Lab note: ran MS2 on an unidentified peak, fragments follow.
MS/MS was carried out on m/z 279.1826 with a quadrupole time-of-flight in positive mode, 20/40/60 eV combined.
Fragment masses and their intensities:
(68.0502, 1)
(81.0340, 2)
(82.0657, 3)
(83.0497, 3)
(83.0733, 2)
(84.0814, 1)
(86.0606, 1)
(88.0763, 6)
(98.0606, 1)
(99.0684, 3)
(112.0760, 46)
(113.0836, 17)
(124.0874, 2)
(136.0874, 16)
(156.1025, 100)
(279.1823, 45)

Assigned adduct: [M+H]+. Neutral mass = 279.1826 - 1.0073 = 278.1753 Da.
Exam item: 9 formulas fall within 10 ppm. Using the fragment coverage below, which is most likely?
C11H23FN4O3 -0.3 ppm, 90%
C12H27N2O3P -2.2 ppm, 99%
C14H22N4O2 +3.8 ppm, 100%
C14H22N4O2 explains the most fragment signal, so it is taken as the formula (+3.8 ppm, 6 rings plus double bonds).
Fragment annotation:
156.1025 C8H14NO2+, loss of C6H9N3
136.0874 C7H10N3+, loss of C7H13NO2
112.0760 C6H10NO+, loss of C8H13N3O
88.0763 C4H10NO+, loss of C10H13N3O
Result: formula C14H22N4O2, SMILES Cn1c(CN2CCOCC23CCOC3)nnc1C1CC1
